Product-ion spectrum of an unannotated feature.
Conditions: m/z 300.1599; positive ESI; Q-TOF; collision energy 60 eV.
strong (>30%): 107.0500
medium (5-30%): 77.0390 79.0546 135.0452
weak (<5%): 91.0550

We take [M+H]+, so the intact neutral weighs 300.1599 - 1.0073 = 299.1526 Da.
Within 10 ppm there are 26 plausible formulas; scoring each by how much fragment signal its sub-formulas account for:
C11H21N7OS -0.7 ppm, 100%
C18H21NO3 +1.6 ppm, 100%
C15H22FNO4 -2.2 ppm, 100%
C13H22ClN5O +4.5 ppm, 100%
Tie-break: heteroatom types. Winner C18H21NO3 (+1.6 ppm, RDBE 9); runner-up C11H21N7OS needs more element kinds.
Main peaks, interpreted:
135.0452 C8H7O2+, loss of C10H15NO
107.0500 C7H7O+, loss of C11H15NO2
91.0550 C7H7+, loss of C11H15NO3; benzyl/tropylium
79.0546 C6H7+, loss of C12H15NO3
77.0390 C6H5+, loss of C12H17NO3; phenyl
With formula C18H21NO3, the structure that explains the spectrum is CN(Cc1ccc(C(=O)O)cc1)C(=O)C1C2C3CCC(C3)C12.
